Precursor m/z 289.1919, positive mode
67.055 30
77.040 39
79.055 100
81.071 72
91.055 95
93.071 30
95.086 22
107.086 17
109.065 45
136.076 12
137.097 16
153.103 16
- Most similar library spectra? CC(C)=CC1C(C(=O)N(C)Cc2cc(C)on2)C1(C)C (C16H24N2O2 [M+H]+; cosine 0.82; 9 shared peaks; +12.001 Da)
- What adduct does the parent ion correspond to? [M+H]+
- Determine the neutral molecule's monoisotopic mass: 288.1838
- Provide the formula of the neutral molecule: C17H24N2O2
- Exercise: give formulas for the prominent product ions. 109.065 C7H9O+; 95.086 C7H11+; 93.071 C7H9+; 91.055 C7H7+; 81.071 C6H9+; 79.055 C6H7+; 77.040 C6H5+; 67.055 C5H7+
- Groups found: secondary amine
- 2D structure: C1CCc2c(CNC3C4CCOC4C34CCC4)noc2C1
- Instrument: Bruker timsTOF Pro 2
- Energy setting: 40 eV
- CCS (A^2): 172.2
